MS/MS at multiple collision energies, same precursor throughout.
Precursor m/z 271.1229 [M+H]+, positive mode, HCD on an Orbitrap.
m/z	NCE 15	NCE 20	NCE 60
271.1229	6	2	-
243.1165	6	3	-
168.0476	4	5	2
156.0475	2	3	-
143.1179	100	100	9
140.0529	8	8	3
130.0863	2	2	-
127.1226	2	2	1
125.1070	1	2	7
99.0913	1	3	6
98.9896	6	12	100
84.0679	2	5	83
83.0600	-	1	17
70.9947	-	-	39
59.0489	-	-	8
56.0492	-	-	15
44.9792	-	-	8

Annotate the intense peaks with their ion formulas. 143.1179 C7H15N2O+; 84.0679 C4H8N2+; 83.0600 C4H7N2+; 56.0492 C3H6N+. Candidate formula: C11H18N4O2S. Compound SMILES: C1CN(C(=O)c2snnc2C)CCN1CC(C)O.
